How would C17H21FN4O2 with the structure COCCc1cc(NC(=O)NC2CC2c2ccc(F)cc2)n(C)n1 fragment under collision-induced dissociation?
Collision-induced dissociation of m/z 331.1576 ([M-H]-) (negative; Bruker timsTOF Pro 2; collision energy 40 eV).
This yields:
intense (> 30 %)	139.073 154.097
moderate (5–30 %)	139.068
faint (≤ 5 %)	211.104 248.112 257.116
Ion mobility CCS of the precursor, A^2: 201.2
